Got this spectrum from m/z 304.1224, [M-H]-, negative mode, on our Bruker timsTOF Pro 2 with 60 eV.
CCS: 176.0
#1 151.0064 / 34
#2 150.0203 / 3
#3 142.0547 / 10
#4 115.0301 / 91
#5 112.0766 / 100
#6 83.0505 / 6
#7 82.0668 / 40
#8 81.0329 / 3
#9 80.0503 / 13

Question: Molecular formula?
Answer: C16H20ClN3O
Question: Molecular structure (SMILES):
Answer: N#Cc1ccc(NCCCN2CCCCCC2=O)cc1Cl
